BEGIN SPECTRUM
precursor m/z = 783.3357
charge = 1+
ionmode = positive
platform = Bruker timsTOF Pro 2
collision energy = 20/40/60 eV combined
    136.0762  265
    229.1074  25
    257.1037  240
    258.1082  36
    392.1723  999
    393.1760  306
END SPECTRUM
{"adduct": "[2M+H]+", "formula": "C21H21N5O3", "smiles": "COc1ccccc1N1CC(C(=O)Nc2cnn(Cc3ccncc3)c2)CC1=O"}
